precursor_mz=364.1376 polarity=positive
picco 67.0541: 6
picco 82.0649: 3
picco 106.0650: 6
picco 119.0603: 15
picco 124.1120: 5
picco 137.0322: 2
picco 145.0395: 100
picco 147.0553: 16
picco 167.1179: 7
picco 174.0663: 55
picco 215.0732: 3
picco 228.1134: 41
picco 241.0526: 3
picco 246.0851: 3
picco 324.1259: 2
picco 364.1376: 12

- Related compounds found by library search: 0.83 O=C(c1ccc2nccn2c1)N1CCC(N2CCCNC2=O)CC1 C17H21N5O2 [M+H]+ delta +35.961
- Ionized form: [M+H]+
- Which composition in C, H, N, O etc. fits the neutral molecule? C17H16F3N5O
- Annotated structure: O=C(c1cnc2ccccn12)N1CCC(n2ccc(C(F)(F)F)n2)CC1
- Instrument: Orbitrap ID-X
- Energy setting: NCE 45
